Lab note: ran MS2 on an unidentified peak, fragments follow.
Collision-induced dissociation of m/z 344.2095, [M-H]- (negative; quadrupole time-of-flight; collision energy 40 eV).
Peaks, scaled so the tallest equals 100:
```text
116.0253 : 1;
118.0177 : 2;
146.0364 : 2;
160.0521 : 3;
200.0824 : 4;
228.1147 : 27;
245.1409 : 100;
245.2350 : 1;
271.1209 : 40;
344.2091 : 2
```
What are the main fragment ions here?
271.1209 C14H15N4O2-; 245.1409 C13H17N4O-; 228.1147 C13H14N3O-; 200.0824 C11H10N3O-
Can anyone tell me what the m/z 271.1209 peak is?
C14H15N4O2-
Chemical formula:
C18H27N5O2
What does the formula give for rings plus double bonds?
8
Anyone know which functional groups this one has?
amide, nitrile, urea, piperidine
2D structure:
CC(NC(=O)NC(C)(C)C)C1CCCN(C(=O)c2c[nH]c(C#N)c2)C1
